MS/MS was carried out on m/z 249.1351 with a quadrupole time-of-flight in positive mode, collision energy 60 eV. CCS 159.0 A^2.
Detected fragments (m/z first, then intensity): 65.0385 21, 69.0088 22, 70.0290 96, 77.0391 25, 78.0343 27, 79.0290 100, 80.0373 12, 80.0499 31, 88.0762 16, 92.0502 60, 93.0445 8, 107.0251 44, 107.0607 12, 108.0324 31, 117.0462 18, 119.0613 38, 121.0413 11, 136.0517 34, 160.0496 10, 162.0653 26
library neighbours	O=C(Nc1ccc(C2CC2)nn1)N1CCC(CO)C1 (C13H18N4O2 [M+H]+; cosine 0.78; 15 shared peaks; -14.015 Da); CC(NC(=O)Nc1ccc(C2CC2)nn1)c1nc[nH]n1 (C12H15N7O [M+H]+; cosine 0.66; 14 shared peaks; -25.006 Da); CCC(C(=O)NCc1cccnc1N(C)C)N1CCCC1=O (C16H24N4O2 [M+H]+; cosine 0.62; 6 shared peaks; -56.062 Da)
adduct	[M+H]+
neutral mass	248.1273
candidate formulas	C12H16N4O2 (+2.0 ppm), C9H17FN4O3 (-2.6 ppm), C10H21N2O3P (-4.7 ppm), C7H17ClN8 (+5.5 ppm), C11H20O6 (+7.4 ppm); 8 CHNOPSFCl formulas within 10 ppm
formula	C12H16N4O2
fragments	162.0653 C8H8N3O+, 136.0517 C6H6N3O+, 119.0613 C7H7N2+, 107.0251 C5H3N2O+, 80.0499 C5H6N+, 79.0290 C4H3N2+, 78.0343 C5H4N+, 70.0290 C3H4NO+
neutral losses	C4H9NO (morpholine) to 162.0653
groups	urea, morpholine
smiles	c1(NC(=O)N2CCOCC2)ccc(C2CC2)nn1
name	N-(6-cyclopropylpyridazin-3-yl)morpholine-4-carboxamide
